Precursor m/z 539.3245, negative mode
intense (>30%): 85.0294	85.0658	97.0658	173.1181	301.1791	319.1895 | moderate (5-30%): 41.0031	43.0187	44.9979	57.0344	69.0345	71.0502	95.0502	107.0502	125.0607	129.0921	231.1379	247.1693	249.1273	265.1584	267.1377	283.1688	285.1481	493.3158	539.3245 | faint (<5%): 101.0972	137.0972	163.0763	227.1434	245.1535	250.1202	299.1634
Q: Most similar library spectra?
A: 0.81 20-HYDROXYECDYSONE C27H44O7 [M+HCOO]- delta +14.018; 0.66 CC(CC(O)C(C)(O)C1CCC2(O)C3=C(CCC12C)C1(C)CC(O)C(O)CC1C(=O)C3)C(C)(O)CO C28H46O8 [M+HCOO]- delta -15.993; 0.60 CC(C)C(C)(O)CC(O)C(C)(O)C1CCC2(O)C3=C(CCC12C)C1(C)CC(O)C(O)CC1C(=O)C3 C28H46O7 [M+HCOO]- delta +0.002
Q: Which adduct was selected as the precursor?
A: [M+HCOO]-
Q: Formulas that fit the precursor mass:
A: C17H42F4N10S (+2.5 ppm), C20H47N8O2PS (-3.5 ppm), C28H46O7 (+3.9 ppm); 41 CHNOPSFCl formulas within 5 ppm
Q: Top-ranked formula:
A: C28H46O7
Q: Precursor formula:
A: C29H47O9-
Q: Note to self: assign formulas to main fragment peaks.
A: 319.1895 C19H27O4-, 173.1181 C9H17O3-, 97.0658 C6H9O-
Q: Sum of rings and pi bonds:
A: 6
Q: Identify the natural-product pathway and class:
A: Terpenoids; Steroids; Ecdysteroids
Q: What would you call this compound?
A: Makisteron-A
Q: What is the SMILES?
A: CC(CC(O)C(C)(O)C1CCC2(O)C3=CC(=O)C4CC(O)C(O)CC4(C)C3CCC12C)C(C)(C)O
Q: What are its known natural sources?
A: Taxus cuspidata, Rhaponticum carthamoides, Tinospora hainanensis and others
Q: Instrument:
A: Orbitrap ID-X, MSn scans merged into one pseudo-MS2
Q: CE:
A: NCE 20/30/40/60 merged
